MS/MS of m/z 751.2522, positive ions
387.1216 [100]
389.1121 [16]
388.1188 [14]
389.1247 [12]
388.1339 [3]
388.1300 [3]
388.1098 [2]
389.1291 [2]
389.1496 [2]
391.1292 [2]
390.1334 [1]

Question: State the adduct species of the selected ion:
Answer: [2M+Na]+
Question: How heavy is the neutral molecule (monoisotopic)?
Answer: 364.1302
Question: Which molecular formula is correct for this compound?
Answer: C17H21ClN4O3
Question: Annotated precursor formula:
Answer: C34H42Cl2N8NaO6+
Question: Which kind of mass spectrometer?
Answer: Bruker timsTOF Pro 2
Question: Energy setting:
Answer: 20 eV
Question: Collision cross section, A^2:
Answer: 270.2
